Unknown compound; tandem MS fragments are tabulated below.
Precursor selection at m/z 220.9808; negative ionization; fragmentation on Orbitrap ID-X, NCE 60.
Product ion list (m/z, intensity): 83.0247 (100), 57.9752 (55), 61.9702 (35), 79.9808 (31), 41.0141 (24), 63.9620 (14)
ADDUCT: [M-H]-
FORMULA: C4H6N4O3S2
SMILES: CC(=O)Nc1nnc(S(N)(=O)=O)s1
NAME: acetazolamide
